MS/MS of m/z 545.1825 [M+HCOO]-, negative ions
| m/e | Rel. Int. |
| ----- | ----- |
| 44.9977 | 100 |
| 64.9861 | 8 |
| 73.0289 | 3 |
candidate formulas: C25H31F3O5S (-0.3 ppm), C30H32Cl2F2 (-1.2 ppm), C20H26F2N6O7 (+2.4 ppm), C22H39Cl2O6P (-3.7 ppm); 191 CHNOPSFCl formulas within 5 ppm
formula: C25H31F3O5S
precursor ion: C26H32F3O7S-
fragments: 73.0289 C3H5O2-; 64.9861 CH2FS-; 44.9977 CHO2-
class: Steroids and steroid derivatives / Steroid esters
groups: ester, ketone, alcohol, thioether, steroid-type tetracycle
smiles: CCC(=O)OC1(C(=O)SCF)C(C)CC2C3CC(F)C4=CC(=O)C=CC4(C)C3(F)C(O)CC21C
name: Fluticasone propionate
instrument: Orbitrap ID-X
collision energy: NCE 60%
